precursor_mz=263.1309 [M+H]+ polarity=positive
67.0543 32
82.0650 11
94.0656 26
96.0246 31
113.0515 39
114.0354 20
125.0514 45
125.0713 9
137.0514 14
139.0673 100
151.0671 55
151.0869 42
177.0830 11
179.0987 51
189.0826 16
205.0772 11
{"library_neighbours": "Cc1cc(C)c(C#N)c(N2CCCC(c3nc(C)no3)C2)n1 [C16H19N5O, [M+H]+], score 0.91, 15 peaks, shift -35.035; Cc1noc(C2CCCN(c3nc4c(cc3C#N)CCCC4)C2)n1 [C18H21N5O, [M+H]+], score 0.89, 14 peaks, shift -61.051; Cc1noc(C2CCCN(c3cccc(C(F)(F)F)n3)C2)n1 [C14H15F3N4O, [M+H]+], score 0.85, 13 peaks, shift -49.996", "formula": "C13H15FN4O", "smiles": "Cc1noc(C2CCCN(c3ncccc3F)C2)n1", "instrument": "Bruker timsTOF Pro 2", "collision_energy": "40 eV", "ccs": "152.3"}
